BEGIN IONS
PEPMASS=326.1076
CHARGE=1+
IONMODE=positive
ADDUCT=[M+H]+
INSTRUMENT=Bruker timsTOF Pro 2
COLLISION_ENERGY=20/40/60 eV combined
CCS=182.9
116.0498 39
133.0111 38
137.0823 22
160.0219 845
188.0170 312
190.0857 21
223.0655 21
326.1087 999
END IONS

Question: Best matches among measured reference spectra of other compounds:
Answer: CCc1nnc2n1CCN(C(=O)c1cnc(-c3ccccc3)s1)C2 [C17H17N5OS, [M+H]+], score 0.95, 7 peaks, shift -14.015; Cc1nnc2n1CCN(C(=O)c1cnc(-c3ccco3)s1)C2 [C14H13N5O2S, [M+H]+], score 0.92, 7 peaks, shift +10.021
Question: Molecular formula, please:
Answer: C16H15N5OS
Question: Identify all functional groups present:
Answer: amide; benzene ring; thiazole
Question: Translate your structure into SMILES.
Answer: Cc1nnc2n1CCN(C(=O)c1cnc(-c3ccccc3)s1)C2
